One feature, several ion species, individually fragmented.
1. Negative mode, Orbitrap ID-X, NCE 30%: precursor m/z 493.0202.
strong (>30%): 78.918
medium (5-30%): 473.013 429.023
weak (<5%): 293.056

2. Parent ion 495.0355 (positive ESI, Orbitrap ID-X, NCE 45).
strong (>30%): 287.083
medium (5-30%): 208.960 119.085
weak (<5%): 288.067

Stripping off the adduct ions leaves 494.0275 from 493.0202 as [M-H]-; 494.0282 from 495.0355 as [M+H]+.
Assigned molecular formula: C24H16BrFN2O4
MS2 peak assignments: from the [M-H]- precursor, 473.013 C24H14BrN2O4-; 429.023 C23H14BrN2O2-; 293.056 C16H9N2O4-; 78.918 Br-
Propose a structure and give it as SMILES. O=C(O)Cc1ccc2oc(-c3ccc(NC(=O)C=Cc4ccc(Br)cc4)c(F)c3)nc2c1
